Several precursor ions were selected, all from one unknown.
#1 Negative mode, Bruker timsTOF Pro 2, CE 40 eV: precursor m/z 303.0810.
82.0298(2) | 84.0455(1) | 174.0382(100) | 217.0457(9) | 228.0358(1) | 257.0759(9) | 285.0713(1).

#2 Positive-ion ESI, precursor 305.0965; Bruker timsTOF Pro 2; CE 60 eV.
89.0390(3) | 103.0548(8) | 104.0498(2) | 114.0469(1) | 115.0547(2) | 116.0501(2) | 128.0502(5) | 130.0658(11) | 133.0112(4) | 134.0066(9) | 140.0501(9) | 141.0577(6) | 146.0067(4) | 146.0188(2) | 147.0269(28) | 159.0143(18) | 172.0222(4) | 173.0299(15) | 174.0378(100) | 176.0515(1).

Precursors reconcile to 304.0883 from 303.0810 as [M-H]-; 304.0892 from 305.0965 as [M+H]+.
- Which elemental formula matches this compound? C15H16N2O3S
- Which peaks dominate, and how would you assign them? from the [M-H]- precursor, 257.0759 C14H13N2OS-; 217.0457 C11H9N2OS-; 174.0382 C10H8NS-
- Proposed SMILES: Cc1csc(-c2cccc(C(=O)NCCCC(=O)O)c2)n1
- Which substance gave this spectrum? 4-{[3-(4-methyl-1,3-thiazol-2-yl)phenyl]formamido}butanoic acid
